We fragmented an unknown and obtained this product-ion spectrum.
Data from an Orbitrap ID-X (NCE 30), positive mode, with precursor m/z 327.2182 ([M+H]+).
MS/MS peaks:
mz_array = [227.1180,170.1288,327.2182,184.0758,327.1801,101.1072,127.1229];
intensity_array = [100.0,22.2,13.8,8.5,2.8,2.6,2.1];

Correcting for [M+H]+, the parent compound comes out at 327.2182 - 1.0073 = 326.2109 Da.
Mass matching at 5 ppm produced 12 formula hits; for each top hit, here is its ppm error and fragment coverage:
C11H28ClFN8 -0.1 ppm, 84%
C19H26N4O +0.8 ppm, 100%
C9H24F2N10O +2.0 ppm, 94%
C16H27FN4O2 -2.7 ppm, 20%
Going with C19H26N4O here - most fragments fit it, +0.8 ppm off, RDBE 9.
Main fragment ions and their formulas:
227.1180 C14H15N2O+, loss of C5H12N2
184.0758 C12H10NO+, loss of C7H17N3
170.1288 C8H16N3O+, loss of C11H11N
Interpreted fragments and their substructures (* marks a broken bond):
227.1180 *CCNC(=O)c1cc(-c2ccccc2)cn1C
184.0758 *C(=O)c1cc(-c2ccccc2)cn1C
170.1288 *C(=O)NCCN1CCN(C)CC1
Solution: 1-METHYL-N-[2-(4-METHYLPIPERAZIN-1-YL)ETHYL]-4-PHENYL-1H-PYRROLE-2-CARBOXAMIDE (C19H26N4O), SMILES CN1CCN(CCNC(=O)c2cc(-c3ccccc3)cn2C)CC1.
